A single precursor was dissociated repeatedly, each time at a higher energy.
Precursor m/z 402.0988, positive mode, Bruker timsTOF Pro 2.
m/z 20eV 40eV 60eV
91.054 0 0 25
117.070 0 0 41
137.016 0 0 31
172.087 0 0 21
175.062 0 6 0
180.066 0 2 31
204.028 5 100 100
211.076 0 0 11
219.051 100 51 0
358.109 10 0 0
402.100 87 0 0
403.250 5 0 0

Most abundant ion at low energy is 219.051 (C9H10NNaO4+); at high energy it is 204.028 (C8H7NNaO4+).
Adduct: [M+Na]+
Fragments: 358.109 C17H21NNaO4S+, 219.051 C9H10NNaO4+, 204.028 C8H7NNaO4+, 180.066 C9H10NO3+, 117.070 C9H9+, 91.054 C7H7+
Formula: C18H21NO6S
Smiles: COc1cc(C(=O)O)cc(NS(=O)(=O)c2ccc(C(C)C)cc2)c1OC
Name: 3,4-dimethoxy-5-[4-(propan-2-yl)benzenesulfonamido]benzoic acid
